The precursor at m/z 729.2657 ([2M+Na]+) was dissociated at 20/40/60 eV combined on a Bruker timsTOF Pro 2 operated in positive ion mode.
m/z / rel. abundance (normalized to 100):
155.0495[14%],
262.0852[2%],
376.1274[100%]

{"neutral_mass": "353.1376", "formula": "C19H19N3O4", "precursor_ion": "C38H38N6NaO8+", "fragments": "376.1274 C19H19N3NaO4+, 155.0495 C11H7O+", "rdbe": "12", "smiles": "COCc1nc(C2COCCN2C(=O)c2cccc3ccccc23)no1", "name": "3-[5-(methoxymethyl)-1,2,4-oxadiazol-3-yl]-4-(naphthalene-1-carbonyl)morpholine"}
